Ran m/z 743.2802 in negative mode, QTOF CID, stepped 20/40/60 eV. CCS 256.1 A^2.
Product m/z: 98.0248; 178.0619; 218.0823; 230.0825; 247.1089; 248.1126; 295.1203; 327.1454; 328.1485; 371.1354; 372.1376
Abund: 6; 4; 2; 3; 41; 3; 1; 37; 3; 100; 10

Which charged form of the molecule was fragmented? [2M-H]-
What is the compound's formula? C18H20N4O5
Major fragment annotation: 247.1089 C13H15N2O3-, 178.0619 C8H8N3O2-, 98.0248 C4H4NO2-
Enter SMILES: COc1ccc(CN2CC(C(=O)Nc3ccn(CC(=O)O)n3)CC2=O)cc1
